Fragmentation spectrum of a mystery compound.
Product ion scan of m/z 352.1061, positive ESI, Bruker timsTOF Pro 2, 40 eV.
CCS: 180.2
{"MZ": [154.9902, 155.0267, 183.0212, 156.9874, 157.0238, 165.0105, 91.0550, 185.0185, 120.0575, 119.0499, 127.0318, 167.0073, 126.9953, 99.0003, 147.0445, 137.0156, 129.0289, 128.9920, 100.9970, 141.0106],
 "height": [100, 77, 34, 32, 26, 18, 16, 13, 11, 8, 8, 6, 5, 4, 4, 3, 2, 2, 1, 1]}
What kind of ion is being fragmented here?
[M+H]+
What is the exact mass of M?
351.0986
Fragment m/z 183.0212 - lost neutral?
C7H11N3O2
What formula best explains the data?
C16H18ClN3O4
Canonical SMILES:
c1(C(=O)N2CC(O)CC2c2nc(C)no2)ccc(Cl)cc1OCC
